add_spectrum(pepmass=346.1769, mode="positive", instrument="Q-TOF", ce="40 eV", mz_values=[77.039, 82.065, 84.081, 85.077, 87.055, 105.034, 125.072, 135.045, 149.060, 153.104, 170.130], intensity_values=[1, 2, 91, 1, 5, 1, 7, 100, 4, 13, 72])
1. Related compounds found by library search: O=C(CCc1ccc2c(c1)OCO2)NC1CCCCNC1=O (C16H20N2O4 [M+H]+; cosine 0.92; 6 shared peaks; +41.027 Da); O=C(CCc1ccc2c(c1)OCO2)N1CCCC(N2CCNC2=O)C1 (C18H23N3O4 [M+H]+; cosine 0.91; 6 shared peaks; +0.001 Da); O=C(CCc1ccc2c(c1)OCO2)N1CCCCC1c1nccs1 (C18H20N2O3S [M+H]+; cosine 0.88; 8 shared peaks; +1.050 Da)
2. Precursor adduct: [M+H]+
3. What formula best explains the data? C18H23N3O4
4. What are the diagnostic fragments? 135.045 = methylenedioxybenzyl or methoxybenzoyl; 84.081 = tetrahydropyridinium (piperidine type)
5. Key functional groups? amide, urea, benzene ring, piperidine
6. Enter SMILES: O=C(CCc1ccc2c(c1)OCO2)N1CCC(N2CCNC2=O)CC1
7. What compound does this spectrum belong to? 1-{1-[3-(1,3-dioxaindan-5-yl)propanoyl]piperidin-4-yl}imidazolidin-2-one
